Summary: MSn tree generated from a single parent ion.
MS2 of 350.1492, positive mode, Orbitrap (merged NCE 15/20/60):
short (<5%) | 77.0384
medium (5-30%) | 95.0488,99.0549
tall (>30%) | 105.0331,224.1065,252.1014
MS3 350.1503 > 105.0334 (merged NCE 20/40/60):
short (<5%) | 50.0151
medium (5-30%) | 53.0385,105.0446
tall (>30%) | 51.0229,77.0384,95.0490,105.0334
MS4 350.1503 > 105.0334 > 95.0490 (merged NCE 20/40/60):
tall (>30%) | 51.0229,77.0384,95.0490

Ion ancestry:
C20H20N3O3+ -(C13H15N3O2)-> C7H5O+
1. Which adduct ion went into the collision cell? [M+H]+
2. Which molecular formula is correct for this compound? C20H19N3O3
3. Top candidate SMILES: Cc1cc(NC(=O)C(Cc2ccccc2)NC(=O)c2ccccc2)no1
